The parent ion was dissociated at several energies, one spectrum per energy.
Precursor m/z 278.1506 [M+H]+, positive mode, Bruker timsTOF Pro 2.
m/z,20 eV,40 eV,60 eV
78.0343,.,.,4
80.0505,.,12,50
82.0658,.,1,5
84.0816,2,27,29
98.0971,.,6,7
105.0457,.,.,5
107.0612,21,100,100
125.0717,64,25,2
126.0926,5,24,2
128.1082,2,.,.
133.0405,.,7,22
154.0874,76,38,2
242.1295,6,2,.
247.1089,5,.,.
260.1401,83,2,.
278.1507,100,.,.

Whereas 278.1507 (C14H20N3O3+) is the most intense fragment under gentle conditions, 107.0612 (C6H7N2+) prevails under harsh ones.
formula	C14H19N3O3
smiles	CN1CCCCC(C(=O)Nc2ncccc2CO)C1=O
